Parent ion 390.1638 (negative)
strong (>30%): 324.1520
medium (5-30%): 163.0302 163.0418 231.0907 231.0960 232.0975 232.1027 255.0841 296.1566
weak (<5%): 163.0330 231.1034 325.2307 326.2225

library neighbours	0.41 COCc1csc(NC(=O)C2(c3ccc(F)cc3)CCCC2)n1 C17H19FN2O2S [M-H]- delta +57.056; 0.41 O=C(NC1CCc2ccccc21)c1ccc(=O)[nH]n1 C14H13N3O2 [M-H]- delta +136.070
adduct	[M+HCOO]-
neutral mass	345.1653
formula	C19H21F2N3O
fragments	324.1520 C19H19FN3O-, 296.1566 C18H19FN3-
groups	urea; benzene ring; pyridine; aryl fluoride
name	3-cyclopentyl-3-[(2,5-difluorophenyl)methyl]-1-[(pyridin-3-yl)methyl]urea
smiles	O=C(NCc1cccnc1)N(Cc1cc(F)ccc1F)C1CCCC1
instrument	Bruker timsTOF Pro 2
collision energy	20 eV
ccs	192.5
